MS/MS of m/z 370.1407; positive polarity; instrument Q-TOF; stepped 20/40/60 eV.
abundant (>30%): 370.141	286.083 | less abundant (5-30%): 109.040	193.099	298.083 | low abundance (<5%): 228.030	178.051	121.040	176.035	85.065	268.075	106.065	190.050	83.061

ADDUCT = [M+H]+
CANDIDATE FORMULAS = C12H24F4NO5P (+1.6 ppm), C19H19N3O5 (+2.6 ppm), C19H19F4NO2 (-4.8 ppm), C11H21ClF5N5O (-5.6 ppm), C15H29FNO2PS2 (-7.3 ppm); 90 CHNOPSFCl formulas within 10 ppm
FORMULA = C19H19N3O5
PRECURSOR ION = C19H20N3O5+
SMILES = Cc1c(C(=O)Nc2ccc3oc(C(=O)O)cc3c2)cnn1C1CCOCC1
